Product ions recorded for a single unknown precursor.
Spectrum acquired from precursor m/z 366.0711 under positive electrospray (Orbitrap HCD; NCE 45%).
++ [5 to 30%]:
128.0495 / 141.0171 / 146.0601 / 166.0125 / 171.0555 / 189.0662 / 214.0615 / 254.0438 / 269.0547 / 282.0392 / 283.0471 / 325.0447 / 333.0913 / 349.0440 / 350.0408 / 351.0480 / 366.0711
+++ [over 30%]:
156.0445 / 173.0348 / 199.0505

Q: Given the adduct [M+H]+, what is the neutral mass? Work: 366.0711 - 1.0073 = 365.0638 Da.
Mass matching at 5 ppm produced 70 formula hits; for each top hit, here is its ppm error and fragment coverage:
C11H14ClF2N7OS +0.3 ppm, 99%
C10H14F2N7O2PS +0.8 ppm, 100%
C19H12FN3O2S +1.1 ppm, 100%
Tied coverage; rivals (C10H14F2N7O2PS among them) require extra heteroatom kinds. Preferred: C19H12FN3O2S, +1.1 ppm, RDBE 15.
How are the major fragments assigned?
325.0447 C17H10FN2O2S+, loss of acetonitrile (C2H3N)
214.0615 C11H8N3O2+, loss of C8H5FS
199.0505 C11H7N2O2+, loss of C8H6FNS
173.0348 C9H5N2O2+, loss of C10H8FNS
171.0555 C10H7N2O+, loss of C9H6FNOS
Structural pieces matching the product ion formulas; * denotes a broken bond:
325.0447 *Cc1cc2[nH]c(=O)oc2cc1C(=N*)c1cc2c(F)cccc2s1
214.0615 *C1=NN=C(C)Cc2cc3[nH]c(=O)oc3cc21
Taken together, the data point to Afizagabar (C19H12FN3O2S; C1C(C)=NN=C(c2cc3c(F)cccc3s2)c2cc3oc(=O)[nH]c3cc21).
